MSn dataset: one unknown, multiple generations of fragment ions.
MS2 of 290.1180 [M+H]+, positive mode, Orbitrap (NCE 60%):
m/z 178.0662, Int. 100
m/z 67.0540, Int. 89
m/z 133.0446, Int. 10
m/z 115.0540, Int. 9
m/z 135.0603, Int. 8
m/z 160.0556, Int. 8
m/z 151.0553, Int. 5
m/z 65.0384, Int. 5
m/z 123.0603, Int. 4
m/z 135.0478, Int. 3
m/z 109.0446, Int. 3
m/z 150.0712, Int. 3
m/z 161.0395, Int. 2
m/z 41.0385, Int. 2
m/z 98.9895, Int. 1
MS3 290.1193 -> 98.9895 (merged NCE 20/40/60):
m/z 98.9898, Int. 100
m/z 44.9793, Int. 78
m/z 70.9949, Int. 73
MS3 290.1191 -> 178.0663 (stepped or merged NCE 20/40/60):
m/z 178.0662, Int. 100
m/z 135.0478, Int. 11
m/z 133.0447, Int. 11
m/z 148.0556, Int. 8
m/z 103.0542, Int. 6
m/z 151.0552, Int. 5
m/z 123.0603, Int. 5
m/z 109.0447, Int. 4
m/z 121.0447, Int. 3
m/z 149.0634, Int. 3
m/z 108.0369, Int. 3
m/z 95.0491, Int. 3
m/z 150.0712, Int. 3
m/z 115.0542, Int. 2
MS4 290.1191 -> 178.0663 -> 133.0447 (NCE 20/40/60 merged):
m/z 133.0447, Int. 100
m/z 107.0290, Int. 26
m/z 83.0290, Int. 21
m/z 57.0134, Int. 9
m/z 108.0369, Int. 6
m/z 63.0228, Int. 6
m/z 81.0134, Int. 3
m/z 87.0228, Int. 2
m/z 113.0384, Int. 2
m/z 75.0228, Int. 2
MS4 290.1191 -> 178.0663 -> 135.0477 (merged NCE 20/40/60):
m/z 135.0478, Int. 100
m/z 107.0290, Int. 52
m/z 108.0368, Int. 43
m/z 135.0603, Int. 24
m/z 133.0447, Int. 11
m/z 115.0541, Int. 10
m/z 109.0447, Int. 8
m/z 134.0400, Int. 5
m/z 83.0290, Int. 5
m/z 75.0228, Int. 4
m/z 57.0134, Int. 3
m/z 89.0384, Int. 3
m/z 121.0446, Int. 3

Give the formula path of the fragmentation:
C16H17FNO3+ -(C6H8O2)-> C10H9FNO+ -(CH3NO)-> C9H6F+
C16H17FNO3+ -(C6H8O2)-> C10H9FNO+ -(C2H3O)-> C8H6FN+
formula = C16H16FNO3
smiles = O=C(O)c1ccc(F)c2c1CN(C(=O)C1CC=CC1)CC2
